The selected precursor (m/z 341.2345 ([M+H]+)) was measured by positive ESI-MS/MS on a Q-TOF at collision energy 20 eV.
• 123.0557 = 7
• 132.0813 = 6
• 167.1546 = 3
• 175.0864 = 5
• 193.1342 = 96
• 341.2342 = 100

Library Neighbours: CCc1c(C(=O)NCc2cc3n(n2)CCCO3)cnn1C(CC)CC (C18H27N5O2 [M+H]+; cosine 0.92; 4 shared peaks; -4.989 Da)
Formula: C20H28N4O
Fragments: 193.1342 C11H17N2O+, 175.0864 C10H11N2O+, 132.0813 C9H10N+, 123.0557 C6H7N2O+
Smiles: c1(C(=O)NCC2(c3ccccn3)CC2)cnn(C(CC)CC)c1CC
